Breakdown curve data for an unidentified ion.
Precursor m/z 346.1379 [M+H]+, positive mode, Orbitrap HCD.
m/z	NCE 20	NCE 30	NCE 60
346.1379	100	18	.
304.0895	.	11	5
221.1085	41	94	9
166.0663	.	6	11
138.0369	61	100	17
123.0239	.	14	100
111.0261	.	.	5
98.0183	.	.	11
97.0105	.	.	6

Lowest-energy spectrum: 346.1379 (C18H21FN3OS+) on top. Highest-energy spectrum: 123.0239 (C7H4FO+) on top.
Question: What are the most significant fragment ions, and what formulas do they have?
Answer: 221.1085 C12H14FN2O+, 166.0663 C9H9FNO+, 138.0369 C7H8NS+, 123.0239 C7H4FO+
Question: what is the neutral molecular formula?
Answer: C18H20FN3OS
Question: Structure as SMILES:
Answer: O=C(c1ccc(F)cc1)N1CCN(Cc2nc(C3CC3)cs2)CC1
